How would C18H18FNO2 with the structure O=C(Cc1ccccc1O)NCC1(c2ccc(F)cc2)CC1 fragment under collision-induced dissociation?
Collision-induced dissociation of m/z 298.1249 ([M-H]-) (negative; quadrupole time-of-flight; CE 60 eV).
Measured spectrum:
Product m/z  height  ion
77.0404  4
79.0559  2
106.0430  22  C7H6O-
107.0514  100
133.0300  10  C8H5O2-
